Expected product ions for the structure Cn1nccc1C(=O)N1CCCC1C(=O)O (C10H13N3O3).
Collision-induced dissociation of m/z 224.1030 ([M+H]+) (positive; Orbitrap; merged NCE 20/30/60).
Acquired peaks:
major [over 30%]: [70.065 [C4H8N+] / 109.040 [C5H5N2O+] / 224.103 [C10H14N3O3+]]
moderate [5 to 30%]: [54.034 [C3H4N+] / 55.054 [C4H7+] / 98.060 [C5H8NO+] / 114.055 [C5H8NO2+] / 178.098 [C9H12N3O+] / 180.113 [C9H14N3O+]]
minor [up to 5%]: [83.060 [C4H7N2+] / 127.050]
